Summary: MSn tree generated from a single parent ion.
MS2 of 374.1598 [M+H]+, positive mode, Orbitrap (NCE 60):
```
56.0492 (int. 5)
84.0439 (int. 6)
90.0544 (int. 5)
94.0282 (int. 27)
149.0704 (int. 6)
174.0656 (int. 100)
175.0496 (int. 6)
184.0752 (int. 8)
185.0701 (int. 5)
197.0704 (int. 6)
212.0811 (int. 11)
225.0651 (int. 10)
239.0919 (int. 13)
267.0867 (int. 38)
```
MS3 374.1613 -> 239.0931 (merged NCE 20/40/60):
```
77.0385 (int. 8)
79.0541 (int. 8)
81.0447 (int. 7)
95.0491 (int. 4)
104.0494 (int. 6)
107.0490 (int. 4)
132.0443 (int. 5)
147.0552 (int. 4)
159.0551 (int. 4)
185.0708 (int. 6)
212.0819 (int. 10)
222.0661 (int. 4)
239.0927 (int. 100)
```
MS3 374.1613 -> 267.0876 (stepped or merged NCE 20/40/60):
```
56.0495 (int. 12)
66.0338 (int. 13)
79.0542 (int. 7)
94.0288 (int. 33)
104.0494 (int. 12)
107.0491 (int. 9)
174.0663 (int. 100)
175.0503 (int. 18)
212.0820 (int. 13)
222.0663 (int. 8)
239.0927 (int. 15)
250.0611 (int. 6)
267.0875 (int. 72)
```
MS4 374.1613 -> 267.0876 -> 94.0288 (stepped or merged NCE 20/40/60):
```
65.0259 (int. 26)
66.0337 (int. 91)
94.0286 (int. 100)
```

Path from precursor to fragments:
C21H20N5O2+ -(C8H9NO)-> C13H11N4O+
C21H20N5O2+ -(C7H9N)-> C14H11N4O2+
Which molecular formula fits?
C21H19N5O2
Annotation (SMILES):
Cc1ccc2oc(Nc3ncc(C(=O)Nc4ccccc4C)c(C)n3)nc2c1
